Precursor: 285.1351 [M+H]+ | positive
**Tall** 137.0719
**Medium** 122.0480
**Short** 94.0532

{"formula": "C15H16N4O2", "fragments": "137.0719 C7H9N2O+, 122.0480 C6H6N2O+", "smiles": "CC(C)c1cc(C(=O)N2CC(=O)Nc3ccccc32)n[nH]1", "instrument": "Bruker timsTOF Pro 2", "collision_energy": "40 eV", "ccs": "165.7"}
